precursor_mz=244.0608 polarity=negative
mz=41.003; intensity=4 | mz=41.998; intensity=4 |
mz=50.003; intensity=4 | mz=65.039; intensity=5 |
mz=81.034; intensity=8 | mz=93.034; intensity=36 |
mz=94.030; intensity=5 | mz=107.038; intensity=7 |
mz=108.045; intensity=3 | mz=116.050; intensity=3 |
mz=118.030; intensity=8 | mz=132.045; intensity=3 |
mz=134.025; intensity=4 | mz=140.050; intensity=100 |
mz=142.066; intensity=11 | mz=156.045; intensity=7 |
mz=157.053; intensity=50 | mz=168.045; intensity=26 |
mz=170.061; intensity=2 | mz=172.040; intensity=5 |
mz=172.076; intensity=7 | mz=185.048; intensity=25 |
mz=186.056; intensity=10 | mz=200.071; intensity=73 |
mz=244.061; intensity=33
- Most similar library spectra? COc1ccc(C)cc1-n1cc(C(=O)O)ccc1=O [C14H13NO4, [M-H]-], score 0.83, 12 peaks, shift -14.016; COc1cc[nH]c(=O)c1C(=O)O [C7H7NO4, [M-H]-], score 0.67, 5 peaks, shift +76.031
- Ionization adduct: [M-H]-
- Formulas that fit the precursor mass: C8H12ClN5O2 (+0.5 ppm), C8H11F4NO3 (+2.3 ppm), C14H12FNS (+2.6 ppm), C13H11NO4 (-3.0 ppm), C5H13ClFN5O3 (-4.2 ppm); 7 CHNOPSFCl formulas within 5 ppm
- Predicted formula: C13H11NO4
- What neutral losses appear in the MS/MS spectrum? CO2 (carbon dioxide) to 200.071
- What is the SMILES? COc1ccccc1-n1cc(C(=O)O)ccc1=O
- Which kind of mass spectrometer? Orbitrap ID-X, MSn scans merged into one pseudo-MS2
- Which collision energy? stepped or merged NCE 15/20/40/60
